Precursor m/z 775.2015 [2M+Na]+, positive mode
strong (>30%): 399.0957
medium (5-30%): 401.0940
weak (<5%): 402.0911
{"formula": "C19H18F2N2O2S", "precursor_ion": "C38H36F4N4NaO4S2+", "instrument": "Bruker timsTOF Pro 2", "collision_energy": "40 eV", "ccs": "266.7"}
